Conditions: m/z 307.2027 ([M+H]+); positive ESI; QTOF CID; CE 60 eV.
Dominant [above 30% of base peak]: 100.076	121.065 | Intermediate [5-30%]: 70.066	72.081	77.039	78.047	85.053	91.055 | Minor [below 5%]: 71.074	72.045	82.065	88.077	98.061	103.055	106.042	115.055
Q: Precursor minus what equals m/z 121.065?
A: C9H18N2O2
Q: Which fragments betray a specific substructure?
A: 121.065 = methoxybenzyl, 100.076 = methylene-morpholinium, 91.055 = benzyl/tropylium, 77.039 = phenyl
Q: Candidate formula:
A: C17H26N2O3
Q: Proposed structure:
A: c1(CC(C)CNC(=O)C2CN(C)CCO2)ccc(OC)cc1
